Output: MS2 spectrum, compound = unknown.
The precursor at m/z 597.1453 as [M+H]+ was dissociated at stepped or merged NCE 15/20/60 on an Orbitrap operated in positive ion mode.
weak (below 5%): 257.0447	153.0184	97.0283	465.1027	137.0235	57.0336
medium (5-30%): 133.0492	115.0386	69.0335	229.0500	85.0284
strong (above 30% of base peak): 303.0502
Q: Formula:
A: C26H28O16
Q: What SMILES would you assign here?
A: O=c1c(OC2OC(CO)C(O)C(O)C2OC2OCC(O)(CO)C2O)c(-c2ccc(O)c(O)c2)oc2cc(O)cc(O)c12
